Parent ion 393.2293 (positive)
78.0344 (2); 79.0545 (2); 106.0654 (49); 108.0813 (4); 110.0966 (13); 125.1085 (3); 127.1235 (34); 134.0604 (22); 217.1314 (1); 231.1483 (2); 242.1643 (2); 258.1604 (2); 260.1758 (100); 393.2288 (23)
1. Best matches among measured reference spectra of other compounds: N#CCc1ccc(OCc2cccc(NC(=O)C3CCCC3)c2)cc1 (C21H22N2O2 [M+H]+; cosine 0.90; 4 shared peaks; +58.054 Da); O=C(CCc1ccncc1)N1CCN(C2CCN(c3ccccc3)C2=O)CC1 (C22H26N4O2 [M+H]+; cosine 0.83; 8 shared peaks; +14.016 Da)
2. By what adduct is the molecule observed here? [M+H]+
3. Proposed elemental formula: C23H28N4O2
4. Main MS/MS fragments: 260.1758 C15H22N3O+; 134.0604 C8H8NO+; 127.1235 C7H15N2+; 125.1085 C7H13N2+; 110.0966 C7H12N+; 108.0813 C7H10N+; 106.0654 C7H8N+
5. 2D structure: O=C(C(C)c1cccnc1)N1CCCC2CN(C(=O)C(C)c3cccnc3)CC21
6. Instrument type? Bruker timsTOF Pro 2
7. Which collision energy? 40 eV
8. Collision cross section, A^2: 188.4
